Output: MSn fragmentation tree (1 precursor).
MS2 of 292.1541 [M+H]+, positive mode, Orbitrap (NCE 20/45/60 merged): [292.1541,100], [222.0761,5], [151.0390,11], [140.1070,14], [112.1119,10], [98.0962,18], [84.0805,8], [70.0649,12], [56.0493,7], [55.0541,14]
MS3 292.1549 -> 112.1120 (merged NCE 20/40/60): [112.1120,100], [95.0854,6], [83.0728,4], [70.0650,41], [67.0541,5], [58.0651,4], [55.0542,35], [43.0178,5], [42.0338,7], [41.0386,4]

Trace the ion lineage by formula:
C16H22NO4+ -(C9H8O4)-> C7H14N+
1. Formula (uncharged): C16H21NO4
2. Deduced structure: CC1CCCC(C)N1C(=O)COc1ccc(C(=O)O)cc1
